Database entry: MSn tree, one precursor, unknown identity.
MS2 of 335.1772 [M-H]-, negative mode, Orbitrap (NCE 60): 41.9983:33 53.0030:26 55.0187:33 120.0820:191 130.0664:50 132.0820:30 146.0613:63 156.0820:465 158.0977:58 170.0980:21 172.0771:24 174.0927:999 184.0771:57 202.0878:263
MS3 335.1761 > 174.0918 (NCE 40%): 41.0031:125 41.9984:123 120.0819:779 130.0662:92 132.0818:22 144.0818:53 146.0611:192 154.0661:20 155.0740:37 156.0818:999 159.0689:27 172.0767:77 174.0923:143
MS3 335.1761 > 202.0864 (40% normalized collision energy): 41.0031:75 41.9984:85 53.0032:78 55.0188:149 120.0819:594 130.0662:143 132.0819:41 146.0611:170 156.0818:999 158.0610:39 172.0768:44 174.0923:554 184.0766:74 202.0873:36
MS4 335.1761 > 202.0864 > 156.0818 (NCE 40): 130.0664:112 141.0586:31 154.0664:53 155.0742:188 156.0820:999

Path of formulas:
C21H23N2O2- -(C10H11NO)-> C11H12NO-
C21H23N2O2- -(C9H11N)-> C12H12NO2- -(CH2O2)-> C11H10N-
{"formula": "C21H24N2O2", "smiles": "c1cc(C)cc(C)c1N1CC(C(=O)Nc2ccc(C)cc2C)CC1=O", "name": "N,1-bis(2,4-dimethylphenyl)-5-oxopyrrolidine-3-carboxamide"}
